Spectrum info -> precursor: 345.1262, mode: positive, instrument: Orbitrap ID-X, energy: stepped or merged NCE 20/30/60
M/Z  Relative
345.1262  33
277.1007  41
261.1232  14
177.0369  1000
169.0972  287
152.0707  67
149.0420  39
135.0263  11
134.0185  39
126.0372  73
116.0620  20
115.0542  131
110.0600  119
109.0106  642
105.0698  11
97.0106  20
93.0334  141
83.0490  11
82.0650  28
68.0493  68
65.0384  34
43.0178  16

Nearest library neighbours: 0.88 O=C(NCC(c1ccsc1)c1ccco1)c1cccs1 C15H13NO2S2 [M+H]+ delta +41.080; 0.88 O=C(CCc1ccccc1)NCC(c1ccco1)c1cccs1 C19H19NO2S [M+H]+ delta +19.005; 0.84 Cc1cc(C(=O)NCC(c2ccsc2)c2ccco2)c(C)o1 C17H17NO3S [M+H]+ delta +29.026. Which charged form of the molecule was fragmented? [M+H]+. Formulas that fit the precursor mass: C21H16F4 (+0.3 ppm), C18H20N2O3S (-1.6 ppm), C18H23ClF2S (+3.5 ppm), C11H26ClN4O2PS (-3.9 ppm); 42 CHNOPSFCl formulas within 5 ppm. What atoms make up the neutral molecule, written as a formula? C18H20N2O3S. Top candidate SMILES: Cc1noc(C)c1CCC(=O)NCC(c1ccsc1)c1ccco1.
